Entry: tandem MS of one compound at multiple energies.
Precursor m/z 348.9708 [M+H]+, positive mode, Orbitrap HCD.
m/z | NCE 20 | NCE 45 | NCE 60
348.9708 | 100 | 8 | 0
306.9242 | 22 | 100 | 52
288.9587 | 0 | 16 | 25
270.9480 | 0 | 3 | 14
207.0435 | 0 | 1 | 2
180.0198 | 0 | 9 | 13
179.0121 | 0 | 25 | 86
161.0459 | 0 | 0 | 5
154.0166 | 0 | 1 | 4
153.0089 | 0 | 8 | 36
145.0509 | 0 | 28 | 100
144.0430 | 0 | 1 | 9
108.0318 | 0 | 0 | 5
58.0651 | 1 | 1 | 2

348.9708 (C10H11ClIN4+) rules the low-energy spectrum, and 145.0509 (C7H5N4+) rules the high-energy one.
Annotate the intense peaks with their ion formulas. 306.9242 C7H5ClIN4+, 270.9480 C7H4IN4+, 180.0198 C7H5ClN4+, 179.0121 C7H4ClN4+, 145.0509 C7H5N4+. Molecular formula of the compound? C10H10ClIN4. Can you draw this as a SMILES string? CC(C)n1cc(-c2ccnc(Cl)n2)c(I)n1.
